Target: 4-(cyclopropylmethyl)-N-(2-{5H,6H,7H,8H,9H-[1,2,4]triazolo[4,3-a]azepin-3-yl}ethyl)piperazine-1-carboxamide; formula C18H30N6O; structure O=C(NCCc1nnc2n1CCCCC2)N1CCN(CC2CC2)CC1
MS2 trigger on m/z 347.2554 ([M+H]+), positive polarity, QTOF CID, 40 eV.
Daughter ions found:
intense (above 30% of base peak): 207.125 [C10H15N4O+]. moderate (5-30%): 141.139 [C8H17N2+] 164.119 [C9H14N3+].
